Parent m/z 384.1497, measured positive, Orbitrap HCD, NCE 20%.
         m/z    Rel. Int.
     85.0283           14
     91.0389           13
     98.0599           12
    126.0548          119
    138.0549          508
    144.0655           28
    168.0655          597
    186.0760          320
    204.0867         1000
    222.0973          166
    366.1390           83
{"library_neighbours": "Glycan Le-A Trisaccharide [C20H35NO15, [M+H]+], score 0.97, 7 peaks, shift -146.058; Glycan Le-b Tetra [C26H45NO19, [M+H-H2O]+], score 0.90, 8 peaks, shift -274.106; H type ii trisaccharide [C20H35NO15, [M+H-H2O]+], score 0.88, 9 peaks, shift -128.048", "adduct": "[M+H]+", "formula": "C14H25NO11", "fragments": "204.0867 C8H14NO5+, 168.0655 C8H10NO3+, 138.0549 C7H8NO2+", "groups": "amide; alcohol; glycoside", "name": "N-acetyllactosamine", "smiles": "CC(=O)NC1C(O)OC(CO)C(OC2OC(CO)C(O)C(O)C2O)C1O"}
